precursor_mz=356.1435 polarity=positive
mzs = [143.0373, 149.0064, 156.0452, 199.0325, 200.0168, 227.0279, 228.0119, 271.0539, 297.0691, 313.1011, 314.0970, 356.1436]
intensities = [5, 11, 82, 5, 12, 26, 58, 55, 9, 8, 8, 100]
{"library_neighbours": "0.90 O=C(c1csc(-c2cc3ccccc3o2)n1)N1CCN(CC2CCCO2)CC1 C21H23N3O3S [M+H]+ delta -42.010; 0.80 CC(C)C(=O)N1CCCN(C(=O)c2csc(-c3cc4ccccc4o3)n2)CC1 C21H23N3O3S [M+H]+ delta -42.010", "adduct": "[M+H]+", "candidate_formulas": "C19H18F5N (+0.8 ppm), C19H21N3O2S (+2.2 ppm), C11H17F4N7O2 (-5.0 ppm); 71 CHNOPSFCl formulas within 10 ppm", "formula": "C19H21N3O2S", "smiles": "CC(C)N1CCN(C(=O)c2csc(-c3cc4ccccc4o3)n2)CC1", "instrument": "Bruker timsTOF Pro 2", "collision_energy": "stepped 20/40/60 eV", "ccs": "184.8"}
